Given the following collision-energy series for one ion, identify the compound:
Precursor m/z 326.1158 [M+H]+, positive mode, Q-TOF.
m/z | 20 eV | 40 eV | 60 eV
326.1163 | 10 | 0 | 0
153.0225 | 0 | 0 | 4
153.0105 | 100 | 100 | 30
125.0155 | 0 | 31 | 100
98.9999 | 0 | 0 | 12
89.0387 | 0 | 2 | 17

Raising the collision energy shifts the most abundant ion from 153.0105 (C8H6ClO+) to 125.0155 (C7H6Cl+).
{"formula": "C16H20ClNO4", "smiles": "Cc1cc(C(=O)NCC2(CC(=O)O)CCOCC2)ccc1Cl"}
